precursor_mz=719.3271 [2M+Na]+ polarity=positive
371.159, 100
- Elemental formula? C18H24N2O5
- Instrument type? Bruker timsTOF Pro 2
- Energy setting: stepped 20/40/60 eV
- CCS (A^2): 258.5
